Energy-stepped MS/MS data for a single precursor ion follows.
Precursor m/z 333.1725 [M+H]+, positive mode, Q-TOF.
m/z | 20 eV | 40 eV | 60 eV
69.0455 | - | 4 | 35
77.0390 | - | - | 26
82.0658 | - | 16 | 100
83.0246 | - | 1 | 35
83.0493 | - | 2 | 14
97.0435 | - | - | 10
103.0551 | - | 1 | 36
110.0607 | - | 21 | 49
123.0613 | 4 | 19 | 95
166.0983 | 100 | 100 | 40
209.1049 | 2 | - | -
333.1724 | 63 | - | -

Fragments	123.0613 C8H8F+, 83.0493 C5H7O+, 82.0658 C5H8N+, 77.0390 C6H5+, 69.0455 C3H5N2+
Formula	C17H21FN4O2
Smiles	C1CC(c2nc(C)no2)CN1CC(=O)NCc1ccc(C)c(F)c1
